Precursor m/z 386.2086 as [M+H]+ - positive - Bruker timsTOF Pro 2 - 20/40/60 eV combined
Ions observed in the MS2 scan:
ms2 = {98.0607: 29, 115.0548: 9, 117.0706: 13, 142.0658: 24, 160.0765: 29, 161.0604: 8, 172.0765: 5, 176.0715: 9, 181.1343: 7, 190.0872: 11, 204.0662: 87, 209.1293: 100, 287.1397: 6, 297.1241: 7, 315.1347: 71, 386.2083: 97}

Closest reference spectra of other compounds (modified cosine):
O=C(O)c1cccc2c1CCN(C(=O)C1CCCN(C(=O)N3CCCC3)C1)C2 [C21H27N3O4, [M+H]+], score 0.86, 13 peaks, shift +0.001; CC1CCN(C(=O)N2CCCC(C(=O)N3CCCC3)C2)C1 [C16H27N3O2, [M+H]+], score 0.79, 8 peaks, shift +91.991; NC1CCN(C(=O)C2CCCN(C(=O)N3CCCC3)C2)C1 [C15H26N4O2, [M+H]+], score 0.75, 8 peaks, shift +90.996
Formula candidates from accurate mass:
C11H28FN9O3S (-1.7 ppm), C20H32ClNO4 (-1.7 ppm), C21H27N3O4 (+3.0 ppm); 60 CHNOPSFCl formulas within 10 ppm
Elemental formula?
C21H27N3O4
Detected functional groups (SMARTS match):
carboxylic acid, amide, urea, benzene ring, piperidine, pyrrolidine
State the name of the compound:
2-[1-(pyrrolidine-1-carbonyl)piperidine-3-carbonyl]-1,2,3,4-tetrahydroisoquinoline-8-carboxylic acid
Structure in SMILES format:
O=C(O)c1cccc2c1CN(C(=O)C1CCCN(C(=O)N3CCCC3)C1)CC2
